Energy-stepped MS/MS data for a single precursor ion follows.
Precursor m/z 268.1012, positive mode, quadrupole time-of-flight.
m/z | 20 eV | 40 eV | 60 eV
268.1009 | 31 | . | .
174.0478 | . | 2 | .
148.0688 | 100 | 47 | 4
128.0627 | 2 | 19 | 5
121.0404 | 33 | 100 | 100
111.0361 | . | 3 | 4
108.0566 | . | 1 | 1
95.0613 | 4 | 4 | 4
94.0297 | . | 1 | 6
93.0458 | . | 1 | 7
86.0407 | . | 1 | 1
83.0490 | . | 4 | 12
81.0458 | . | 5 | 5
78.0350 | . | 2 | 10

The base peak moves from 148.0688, C5H8F2N3+, at the lowest energy to 121.0404, C6H5N2O+, at the highest.
Precursor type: [M+H]+. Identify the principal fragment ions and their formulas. 148.0688 C5H8F2N3+; 121.0404 C6H5N2O+. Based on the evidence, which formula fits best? C11H11F2N5O. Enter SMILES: O=C(Nc1cccnc1)Nc1ccn(CC(F)F)n1. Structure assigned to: 3-[1-(2,2-difluoroethyl)-1H-pyrazol-3-yl]-1-(pyridin-3-yl)urea.
